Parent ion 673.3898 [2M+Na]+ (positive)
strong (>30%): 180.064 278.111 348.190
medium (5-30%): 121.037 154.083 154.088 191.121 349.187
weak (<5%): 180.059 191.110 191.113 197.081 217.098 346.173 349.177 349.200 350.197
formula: C16H27N3O4
fragments: 348.190 C16H27N3NaO4+; 278.111 C11H17N3NaO4+; 180.064 C7H11NNaO3+; 154.088 C8H12NO2+; 121.037 C4H6N2NaO+
groups: alcohol, urea
smiles: CCC(CC)c1cc(CNC(=O)NCC2CCC(CO)O2)on1
instrument: Bruker timsTOF Pro 2
collision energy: 60 eV
ccs: 245.9
